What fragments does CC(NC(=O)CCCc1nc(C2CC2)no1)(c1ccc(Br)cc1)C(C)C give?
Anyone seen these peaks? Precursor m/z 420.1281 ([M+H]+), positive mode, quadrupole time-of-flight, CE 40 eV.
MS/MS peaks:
+++ (30-100%): 168.9653, 182.9811 | ++ (5-30%): 83.0606, 104.0626, 151.0875, 179.0821, 225.0282 | + (0-5%): 125.0711, 146.1098
CCS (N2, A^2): 191.3
